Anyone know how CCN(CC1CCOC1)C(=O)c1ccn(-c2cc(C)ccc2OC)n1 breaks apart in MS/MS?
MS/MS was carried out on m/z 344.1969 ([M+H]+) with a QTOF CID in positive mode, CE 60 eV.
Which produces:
Large (30-100%) | 117.058 / 129.045 / 143.061 / 157.040 / 172.063 / 200.058 / 215.082
Medium (5-30%) | 90.047 / 91.054 / 116.050 / 142.053 / 155.061 / 156.068 / 171.056
Small (0-5%) | 77.039 / 128.050
Collision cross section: 182.2
